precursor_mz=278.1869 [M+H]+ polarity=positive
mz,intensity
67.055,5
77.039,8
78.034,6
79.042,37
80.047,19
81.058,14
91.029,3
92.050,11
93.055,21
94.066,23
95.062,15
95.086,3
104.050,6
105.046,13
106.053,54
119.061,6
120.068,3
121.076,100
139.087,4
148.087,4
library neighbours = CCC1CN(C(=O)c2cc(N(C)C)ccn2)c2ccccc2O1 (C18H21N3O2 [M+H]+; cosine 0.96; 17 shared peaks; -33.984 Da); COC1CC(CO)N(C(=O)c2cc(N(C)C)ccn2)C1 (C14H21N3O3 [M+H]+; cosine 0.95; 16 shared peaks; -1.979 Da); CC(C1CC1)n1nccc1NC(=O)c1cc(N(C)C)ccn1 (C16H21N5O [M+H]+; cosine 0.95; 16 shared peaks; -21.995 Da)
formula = C15H23N3O2
precursor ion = C15H24N3O2+
smiles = CN(C)c1ccnc(C(=O)NCC2CCCCC2O)c1
name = 4-(dimethylamino)-N-{[(1R,2S)-2-hydroxycyclohexyl]methyl}pyridine-2-carboxamide
instrument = Bruker timsTOF Pro 2
collision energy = 60 eV
